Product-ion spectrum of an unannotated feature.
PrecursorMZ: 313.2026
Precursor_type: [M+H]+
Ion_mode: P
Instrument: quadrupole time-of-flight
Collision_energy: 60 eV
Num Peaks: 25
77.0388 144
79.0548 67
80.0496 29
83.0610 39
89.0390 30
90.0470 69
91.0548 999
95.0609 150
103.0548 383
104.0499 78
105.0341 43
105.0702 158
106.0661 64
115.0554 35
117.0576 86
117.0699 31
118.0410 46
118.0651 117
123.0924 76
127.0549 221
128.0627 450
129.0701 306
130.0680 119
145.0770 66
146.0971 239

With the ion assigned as [M+H]+, the free molecule has mass 313.2026 - 1.0073 = 312.1953.
Neutral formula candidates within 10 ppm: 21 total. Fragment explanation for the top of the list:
C18H24N4O +1.0 ppm, 97%
C15H25FN4O2 -2.7 ppm, 84%
C16H29N2O2P -4.3 ppm, 82%
C11H21FN10 +5.9 ppm, 91%
C18H24N4O (+1.0 ppm, RDBE 9) gives the best fit to the product ions.
Product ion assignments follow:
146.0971 C10H12N+, loss of C8H13N3O
129.0701 C10H9+, loss of C8H16N4O
128.0627 C10H8+, loss of C8H17N4O
127.0549 C10H7+, loss of C8H18N4O
118.0651 C8H8N+, loss of C10H17N3O
103.0548 C8H7+, loss of C10H18N4O
95.0609 C5H7N2+, loss of C13H18N2O
91.0548 C7H7+, loss of C11H18N4O; benzyl/tropylium
77.0388 C6H5+, loss of C12H20N4O; phenyl
Fragment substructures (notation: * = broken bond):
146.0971 *CC(C)NC(*)c1ccccc1
95.0609 *Cn1cc(C)cn1
91.0548 *C(*)c1ccccc1
77.0388 *c1ccccc1
Confirmed: Cc1cnn(CC(C)NC(C(=O)NC2CC2)c2ccccc2)c1 (C18H24N4O).
